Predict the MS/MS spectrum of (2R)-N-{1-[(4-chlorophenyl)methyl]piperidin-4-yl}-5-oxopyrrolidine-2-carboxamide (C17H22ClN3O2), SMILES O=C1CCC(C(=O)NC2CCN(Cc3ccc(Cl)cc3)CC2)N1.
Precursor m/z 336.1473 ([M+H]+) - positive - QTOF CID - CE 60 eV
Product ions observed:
89.0392 10
90.0471 3
98.9998 7
125.0161 100
